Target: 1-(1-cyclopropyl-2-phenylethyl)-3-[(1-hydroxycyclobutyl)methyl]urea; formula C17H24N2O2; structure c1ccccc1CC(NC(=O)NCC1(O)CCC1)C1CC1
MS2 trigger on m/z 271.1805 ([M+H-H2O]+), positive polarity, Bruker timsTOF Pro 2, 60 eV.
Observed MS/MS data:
91.0545; 1.00 = C7H7+ | 65.0400; 0.09 = C5H5+ | 84.0803; 0.04 = C5H10N+ | 128.0632; 0.04 = C10H8+ | 103.0556; 0.02 = C8H7+ | 130.0751; 0.02
